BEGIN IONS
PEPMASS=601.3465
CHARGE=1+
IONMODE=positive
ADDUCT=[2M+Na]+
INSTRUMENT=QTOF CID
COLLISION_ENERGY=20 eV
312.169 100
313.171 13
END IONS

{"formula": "C16H23N3O2"}
